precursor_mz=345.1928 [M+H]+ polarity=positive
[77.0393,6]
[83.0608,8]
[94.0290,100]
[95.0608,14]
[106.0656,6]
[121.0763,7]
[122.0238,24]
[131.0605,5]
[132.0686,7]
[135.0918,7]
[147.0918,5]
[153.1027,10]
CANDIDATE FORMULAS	C10H26ClFN8O2 (+1.1 ppm), C18H24N4O3 (+2.0 ppm), C14H30ClFN2O4 (-6.7 ppm), C18H29FO3S (+9.8 ppm); 43 CHNOPSFCl formulas within 10 ppm
FORMULA	C18H24N4O3
SMILES	CC(C)Oc1cccnc1C(=O)N1CC(CO)C(c2cnn(C)c2)C1
INSTRUMENT	Bruker timsTOF Pro 2
COLLISION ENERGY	60 eV
CCS	186.1
